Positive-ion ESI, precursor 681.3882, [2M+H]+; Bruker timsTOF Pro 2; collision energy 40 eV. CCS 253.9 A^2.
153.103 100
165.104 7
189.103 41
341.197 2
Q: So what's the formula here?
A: C19H24N4O2
Q: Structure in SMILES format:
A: Cn1cc(C2OCCC2CNC2CCN(c3ccccc3)C2=O)cn1
